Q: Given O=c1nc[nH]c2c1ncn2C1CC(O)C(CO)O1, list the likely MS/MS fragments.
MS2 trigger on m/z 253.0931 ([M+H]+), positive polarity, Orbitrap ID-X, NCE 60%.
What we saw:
big peaks (> 30 %): 137.046
mid-size peaks (5–30 %): 55.029 94.040 110.035 119.035
small peaks (≤ 5 %): 45.033 73.028 82.040
